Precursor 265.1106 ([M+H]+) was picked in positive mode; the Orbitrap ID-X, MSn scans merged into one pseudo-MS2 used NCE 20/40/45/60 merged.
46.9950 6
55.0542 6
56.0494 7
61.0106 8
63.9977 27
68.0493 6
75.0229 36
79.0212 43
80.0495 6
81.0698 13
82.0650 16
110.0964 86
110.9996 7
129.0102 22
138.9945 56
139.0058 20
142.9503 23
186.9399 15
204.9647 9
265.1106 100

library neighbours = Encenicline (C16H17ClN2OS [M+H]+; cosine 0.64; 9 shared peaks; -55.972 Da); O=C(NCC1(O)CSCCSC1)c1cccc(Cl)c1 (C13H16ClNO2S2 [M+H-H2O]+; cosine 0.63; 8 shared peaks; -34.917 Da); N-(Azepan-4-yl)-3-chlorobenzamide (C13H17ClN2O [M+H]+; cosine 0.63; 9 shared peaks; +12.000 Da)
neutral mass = 264.1029
formula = C14H17ClN2O
fragments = 138.9945 C7H4ClO+; 110.0964 C7H12N+; 82.0650 C5H8N+; 81.0698 C6H9+; 75.0229 C6H3+
class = Benzene and substituted derivatives / Benzoic acids and derivatives
groups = amide, tertiary amine, benzene ring, piperidine, aryl chloride
smiles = O=C(NC1CN2CCC1CC2)c1ccc(Cl)cc1
